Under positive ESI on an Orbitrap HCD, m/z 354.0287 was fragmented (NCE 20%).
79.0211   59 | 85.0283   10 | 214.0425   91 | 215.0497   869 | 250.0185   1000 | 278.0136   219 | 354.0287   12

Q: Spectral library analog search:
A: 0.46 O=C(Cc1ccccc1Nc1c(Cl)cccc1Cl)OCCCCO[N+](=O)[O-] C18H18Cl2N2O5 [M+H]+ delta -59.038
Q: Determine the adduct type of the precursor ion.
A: [M+H]+
Q: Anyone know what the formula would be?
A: C16H13Cl2NO4
Q: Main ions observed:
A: 278.0136 C14H10Cl2NO+; 250.0185 C13H10Cl2N+; 214.0425 C13H9ClN+
Q: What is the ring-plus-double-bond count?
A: 10
Q: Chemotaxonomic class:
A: Benzene and substituted derivatives / Halobenzenes
Q: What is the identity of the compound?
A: Aceclofenac
Q: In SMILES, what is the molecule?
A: O=C(O)COC(=O)Cc1ccccc1Nc1c(Cl)cccc1Cl
